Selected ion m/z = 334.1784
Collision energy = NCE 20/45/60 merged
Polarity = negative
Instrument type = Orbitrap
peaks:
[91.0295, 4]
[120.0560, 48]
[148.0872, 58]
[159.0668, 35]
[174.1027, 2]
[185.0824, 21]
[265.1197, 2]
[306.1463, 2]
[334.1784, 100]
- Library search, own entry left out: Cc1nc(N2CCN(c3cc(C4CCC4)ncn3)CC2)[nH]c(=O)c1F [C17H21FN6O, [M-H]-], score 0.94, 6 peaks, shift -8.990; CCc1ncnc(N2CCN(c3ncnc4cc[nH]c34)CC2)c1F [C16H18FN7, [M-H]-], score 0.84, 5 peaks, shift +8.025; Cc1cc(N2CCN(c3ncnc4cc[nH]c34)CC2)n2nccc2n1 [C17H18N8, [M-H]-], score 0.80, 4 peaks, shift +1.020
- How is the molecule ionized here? [M-H]-
- Anyone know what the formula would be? C18H21N7
- Suggested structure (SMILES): c1nc(C2CCC2)cc(N2CCN(c3ncnc4cc[nH]c34)CC2)n1
